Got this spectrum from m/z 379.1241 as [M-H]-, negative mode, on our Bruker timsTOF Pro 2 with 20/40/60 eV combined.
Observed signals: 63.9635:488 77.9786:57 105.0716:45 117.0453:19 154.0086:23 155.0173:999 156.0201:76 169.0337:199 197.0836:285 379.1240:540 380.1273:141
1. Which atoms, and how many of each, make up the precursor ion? C20H19N4O2S-
2. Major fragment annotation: 197.0836 C11H9N4-; 155.0173 C7H7O2S-; 63.9635 O2S-
3. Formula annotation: C20H20N4O2S
4. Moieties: sulfone, benzene ring, pyrazole, pyrimidine
5. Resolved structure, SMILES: Cc1cc2nc(NCCS(=O)(=O)Cc3ccccc3)c3ccccc3n2n1
